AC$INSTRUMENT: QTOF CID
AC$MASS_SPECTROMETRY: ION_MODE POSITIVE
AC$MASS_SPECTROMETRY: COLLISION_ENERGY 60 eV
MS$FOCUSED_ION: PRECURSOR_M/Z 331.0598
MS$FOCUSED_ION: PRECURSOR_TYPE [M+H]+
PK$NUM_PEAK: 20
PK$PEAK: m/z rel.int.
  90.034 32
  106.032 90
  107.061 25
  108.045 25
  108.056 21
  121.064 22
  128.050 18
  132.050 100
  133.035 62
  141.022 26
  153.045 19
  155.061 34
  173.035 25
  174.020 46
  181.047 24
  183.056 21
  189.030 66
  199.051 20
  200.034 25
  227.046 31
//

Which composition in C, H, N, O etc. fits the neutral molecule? C15H11ClN4O3
Predicted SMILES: Cn1cnc(C=C(Cl)c2nc3cc(C(=O)O)ccc3c(=O)[nH]2)c1
